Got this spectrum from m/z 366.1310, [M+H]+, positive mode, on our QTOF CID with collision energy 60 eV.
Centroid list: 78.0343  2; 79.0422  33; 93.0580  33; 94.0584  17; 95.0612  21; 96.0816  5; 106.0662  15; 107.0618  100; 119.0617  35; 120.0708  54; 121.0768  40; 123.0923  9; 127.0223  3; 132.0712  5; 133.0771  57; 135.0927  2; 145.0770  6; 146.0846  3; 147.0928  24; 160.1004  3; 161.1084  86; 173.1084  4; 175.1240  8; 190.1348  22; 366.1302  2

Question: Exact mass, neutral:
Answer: 365.1232
Question: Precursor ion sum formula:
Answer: C17H24N3O2S2+
Question: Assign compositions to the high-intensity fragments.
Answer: 161.1084 C10H13N2+, 147.0928 C9H11N2+, 133.0771 C8H9N2+, 121.0768 C7H9N2+, 119.0617 C7H7N2+, 107.0618 C6H7N2+, 93.0580 C6H7N+, 79.0422 C5H5N+
Question: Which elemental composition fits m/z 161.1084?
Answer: C10H13N2+
Question: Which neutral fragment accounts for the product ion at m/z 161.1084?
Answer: C7H11NO2S2
Question: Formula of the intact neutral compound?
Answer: C17H23N3O2S2
Question: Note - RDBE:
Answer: 8
Question: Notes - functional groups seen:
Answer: aniline nitrogen, sulfonamide, pyridine, piperidine, thiophene
Question: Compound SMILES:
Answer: Cc1cc(S(=O)(=O)NCC2CCN(c3ccncc3)CC2)sc1C
